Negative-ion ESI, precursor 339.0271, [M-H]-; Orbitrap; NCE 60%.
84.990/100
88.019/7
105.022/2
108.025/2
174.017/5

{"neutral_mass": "340.0341", "formula": "C11H11F3N2O5S", "rdbe": "6", "smiles": "O=C(O)c1ccc(OC(F)(F)F)c(NS(=O)(=O)N2CCC2)c1"}
